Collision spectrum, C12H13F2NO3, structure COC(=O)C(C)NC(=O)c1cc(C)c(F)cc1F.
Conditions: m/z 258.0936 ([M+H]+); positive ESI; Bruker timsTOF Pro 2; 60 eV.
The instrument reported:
BEGIN PEAKS
127.0365/1000 C7H5F2+
101.0208/507
107.0300/363
155.0318/270 C8H5F2O+
77.0398/48
81.0141/23
END PEAKS
